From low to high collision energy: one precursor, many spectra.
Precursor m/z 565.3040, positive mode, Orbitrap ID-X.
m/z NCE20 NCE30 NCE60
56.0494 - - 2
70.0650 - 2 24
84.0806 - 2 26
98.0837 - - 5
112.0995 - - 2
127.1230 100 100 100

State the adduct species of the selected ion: [M+H]+. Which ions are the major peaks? 127.1230 C7H15N2+; 84.0806 C5H10N+; 70.0650 C4H8N+. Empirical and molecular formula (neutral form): C32H36N8O2. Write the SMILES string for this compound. Cc1cccc(Cn2nc(C3CC3)c3c(NC(=O)c4cnc5cc(OCCN6CCN(C)CC6)ccn45)cccc32)n1.
